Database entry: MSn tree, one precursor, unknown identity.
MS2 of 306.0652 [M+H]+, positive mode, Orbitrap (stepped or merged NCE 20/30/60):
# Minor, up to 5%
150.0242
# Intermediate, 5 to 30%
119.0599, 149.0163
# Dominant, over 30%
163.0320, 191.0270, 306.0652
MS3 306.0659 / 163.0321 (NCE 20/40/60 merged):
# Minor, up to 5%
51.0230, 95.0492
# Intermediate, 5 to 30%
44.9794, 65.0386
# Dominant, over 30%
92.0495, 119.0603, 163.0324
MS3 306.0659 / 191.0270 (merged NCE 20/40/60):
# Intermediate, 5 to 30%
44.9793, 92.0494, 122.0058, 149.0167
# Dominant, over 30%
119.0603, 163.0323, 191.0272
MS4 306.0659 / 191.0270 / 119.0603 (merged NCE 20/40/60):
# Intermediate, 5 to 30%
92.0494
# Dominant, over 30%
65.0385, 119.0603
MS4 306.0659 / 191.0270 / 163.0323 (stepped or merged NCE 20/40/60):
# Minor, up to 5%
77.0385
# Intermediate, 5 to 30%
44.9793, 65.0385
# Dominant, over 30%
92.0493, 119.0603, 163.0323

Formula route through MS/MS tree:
C12H12N5O3S+, minus C4H5N3O3 gives C8H7N2S+
C12H12N5O3S+, minus C3H5N3O2 gives C9H7N2OS+, minus C2OS gives C7H7N2+
C12H12N5O3S+, minus C3H5N3O2 gives C9H7N2OS+, minus CO gives C8H7N2S+
{"formula": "C12H11N5O3S", "name": "2-(1H-benzimidazol-2-ylsulfanyl)-N-(4-methoxy-1,2,5-oxadiazol-3-yl)acetamide", "smiles": "COc1nonc1NC(=O)CSc1nc2ccccc2[nH]1"}
